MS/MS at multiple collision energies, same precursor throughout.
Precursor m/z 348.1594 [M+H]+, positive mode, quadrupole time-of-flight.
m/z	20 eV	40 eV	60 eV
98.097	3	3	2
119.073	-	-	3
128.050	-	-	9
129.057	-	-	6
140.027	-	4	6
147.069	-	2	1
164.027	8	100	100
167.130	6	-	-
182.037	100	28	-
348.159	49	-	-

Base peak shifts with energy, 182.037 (C9H9ClNO+) first, then 164.027 (C9H7ClN+) at the top of the ramp.
{"formula": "C17H22ClN5O", "smiles": "C1(Cn2ccnn2)CCN(C(=O)c2cc(Cl)ccc2NCC)CC1"}
